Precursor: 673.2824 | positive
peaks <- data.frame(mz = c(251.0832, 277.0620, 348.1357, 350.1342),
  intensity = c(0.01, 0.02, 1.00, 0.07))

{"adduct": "[2M+Na]+", "neutral_mass": "325.1460", "formula": "C15H23N3O3S", "rdbe": "6", "smiles": "Cc1ccc(C)c(S(=O)(=O)NCCNC(=O)NCC2CC2)c1", "name": "3-(cyclopropylmethyl)-1-[2-(2,5-dimethylbenzenesulfonamido)ethyl]urea", "instrument": "Bruker timsTOF Pro 2", "collision_energy": "20/40/60 eV combined", "ccs": "257.3"}
